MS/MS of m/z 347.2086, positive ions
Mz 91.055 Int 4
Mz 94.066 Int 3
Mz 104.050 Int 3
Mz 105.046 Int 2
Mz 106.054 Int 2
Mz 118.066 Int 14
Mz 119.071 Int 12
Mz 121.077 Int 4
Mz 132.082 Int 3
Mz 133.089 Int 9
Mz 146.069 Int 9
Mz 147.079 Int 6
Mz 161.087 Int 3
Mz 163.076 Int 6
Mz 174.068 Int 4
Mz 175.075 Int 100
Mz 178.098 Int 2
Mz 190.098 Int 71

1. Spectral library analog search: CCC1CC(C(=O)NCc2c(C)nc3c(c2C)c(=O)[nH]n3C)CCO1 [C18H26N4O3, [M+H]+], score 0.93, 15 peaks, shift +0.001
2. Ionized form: [M+H]+
3. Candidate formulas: C11H26N10OS (+0.4 ppm), C18H26N4O3 (+2.4 ppm), C17H30O7 (+6.3 ppm), C15H30N4O3S (-7.3 ppm); 26 CHNOPSFCl formulas within 10 ppm
4. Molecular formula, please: C18H26N4O3
5. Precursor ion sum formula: C18H27N4O3+
6. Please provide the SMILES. Cc1nc2c(c(C)c1CNC(=O)COC1CCCCC1)c(=O)[nH]n2C
7. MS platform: Bruker timsTOF Pro 2
8. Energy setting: 60 eV
9. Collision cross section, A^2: 192.1
